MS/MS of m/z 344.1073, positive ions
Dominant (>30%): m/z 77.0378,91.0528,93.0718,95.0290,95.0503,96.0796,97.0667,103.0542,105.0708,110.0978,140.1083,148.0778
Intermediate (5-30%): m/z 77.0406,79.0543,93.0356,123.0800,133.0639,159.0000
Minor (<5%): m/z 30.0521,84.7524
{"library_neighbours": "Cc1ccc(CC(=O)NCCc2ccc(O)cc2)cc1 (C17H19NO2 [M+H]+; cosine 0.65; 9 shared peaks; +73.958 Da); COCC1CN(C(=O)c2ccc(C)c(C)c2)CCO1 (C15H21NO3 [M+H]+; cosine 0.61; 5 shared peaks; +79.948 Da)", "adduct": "[M+H]+", "formula": "C16H19ClFNO4", "smiles": "O=C(COc1ccc(Cl)c(F)c1)NC1CC(O)C12CCOCC2", "name": "2-(4-chloro-3-fluorophenoxy)-N-[(1R,3R)-3-hydroxy-7-oxaspiro[3.5]nonan-1-yl]acetamide", "instrument": "Bruker timsTOF Pro 2", "collision_energy": "40 eV", "ccs": "179.7"}
